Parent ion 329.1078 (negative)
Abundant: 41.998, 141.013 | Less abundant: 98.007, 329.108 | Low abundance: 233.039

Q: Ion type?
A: [M-H]-
Q: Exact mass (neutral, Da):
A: 330.1150
Q: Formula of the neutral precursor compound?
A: C16H18N4O2S
Q: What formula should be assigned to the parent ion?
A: C16H17N4O2S-
Q: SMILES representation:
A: Cc1cc(C)n(C(CNC(=O)Nc2cccs2)c2ccco2)n1
Q: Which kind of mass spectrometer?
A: Orbitrap ID-X
Q: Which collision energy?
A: 15% (normalized)
